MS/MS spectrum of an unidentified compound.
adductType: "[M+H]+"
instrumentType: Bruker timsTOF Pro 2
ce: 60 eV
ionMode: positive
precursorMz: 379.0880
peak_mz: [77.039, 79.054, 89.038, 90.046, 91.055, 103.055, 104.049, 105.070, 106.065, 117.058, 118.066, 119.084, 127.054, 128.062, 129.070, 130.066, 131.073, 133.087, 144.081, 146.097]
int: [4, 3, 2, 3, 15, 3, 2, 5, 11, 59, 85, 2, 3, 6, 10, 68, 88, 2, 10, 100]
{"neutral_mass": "378.0805", "precursor_ion": "C18H20ClN2O3S+", "formula": "C18H19ClN2O3S", "groups": "amide, aniline nitrogen, benzene ring, aryl chloride", "smiles": "c1(S(C)(=O)=O)ccc(Cl)c(NC(=O)CN2c3ccccc3CC2C)c1", "name": "N-(2-chloro-5-methanesulfonylphenyl)-2-(2-methyl-2,3-dihydro-1H-indol-1-yl)acetamide"}
